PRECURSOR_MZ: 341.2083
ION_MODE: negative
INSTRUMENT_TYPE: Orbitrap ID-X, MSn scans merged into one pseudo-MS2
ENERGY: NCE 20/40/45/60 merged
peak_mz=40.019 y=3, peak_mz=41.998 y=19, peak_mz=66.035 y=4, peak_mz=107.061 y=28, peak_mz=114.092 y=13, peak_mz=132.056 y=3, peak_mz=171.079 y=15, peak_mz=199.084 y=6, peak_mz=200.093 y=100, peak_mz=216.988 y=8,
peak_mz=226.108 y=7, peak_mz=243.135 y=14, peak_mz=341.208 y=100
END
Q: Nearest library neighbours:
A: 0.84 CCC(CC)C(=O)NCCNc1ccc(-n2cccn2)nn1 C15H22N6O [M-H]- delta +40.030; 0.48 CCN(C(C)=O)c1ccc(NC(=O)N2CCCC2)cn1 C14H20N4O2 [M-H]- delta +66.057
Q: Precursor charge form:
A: [M-H]-
Q: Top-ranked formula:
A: C18H26N6O
Q: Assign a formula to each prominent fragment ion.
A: 243.135 C12H15N6-; 200.093 C10H10N5-; 114.092 C6H12NO-; 107.061 C6H7N2-; 41.998 CNO-
Q: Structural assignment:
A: C(C)C(CC)C(=O)NCCNc1ccc(Nc2cccc(C)n2)nn1
